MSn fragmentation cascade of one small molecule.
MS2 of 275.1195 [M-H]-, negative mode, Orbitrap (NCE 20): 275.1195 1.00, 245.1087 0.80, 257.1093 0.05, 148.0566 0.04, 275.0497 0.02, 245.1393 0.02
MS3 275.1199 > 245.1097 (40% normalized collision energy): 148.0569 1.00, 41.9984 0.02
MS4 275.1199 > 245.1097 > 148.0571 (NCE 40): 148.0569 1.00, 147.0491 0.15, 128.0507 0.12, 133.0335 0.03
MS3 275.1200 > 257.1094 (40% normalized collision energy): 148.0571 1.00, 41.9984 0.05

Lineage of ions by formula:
C15H16FN2O2- -(CH2O)-> C14H14FN2O- -(C5H7NO)-> C9H7FN-
C15H16FN2O2- -(H2O)-> C15H14FN2O-
Formula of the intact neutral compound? C15H17FN2O2
Propose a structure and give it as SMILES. O=C(NC1(CCO)CC1)c1cc2c(C)cc(F)cc2[nH]1
